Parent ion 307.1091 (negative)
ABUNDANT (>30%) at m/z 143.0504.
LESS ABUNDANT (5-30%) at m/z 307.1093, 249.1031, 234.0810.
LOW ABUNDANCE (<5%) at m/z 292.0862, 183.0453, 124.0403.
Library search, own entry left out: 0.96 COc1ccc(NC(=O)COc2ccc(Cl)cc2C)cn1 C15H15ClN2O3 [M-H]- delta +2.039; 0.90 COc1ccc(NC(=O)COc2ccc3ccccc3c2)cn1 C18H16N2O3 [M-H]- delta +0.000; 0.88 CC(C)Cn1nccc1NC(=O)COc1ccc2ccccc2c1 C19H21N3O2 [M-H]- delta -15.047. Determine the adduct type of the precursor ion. [M-H]-. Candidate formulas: C18H16N2O3 (+0.9 ppm), C10H17F5N2O3 (+1.4 ppm), C17H21ClO3 (-5.0 ppm), C12H21ClN2O5 (+8.0 ppm); 43 CHNOPSFCl formulas within 10 ppm. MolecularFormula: C18H16N2O3. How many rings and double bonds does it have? 12. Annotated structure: COc1ccc(NC(=O)COc2cccc3ccccc23)cn1. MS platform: Bruker timsTOF Pro 2. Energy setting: 20 eV. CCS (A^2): 180.1.
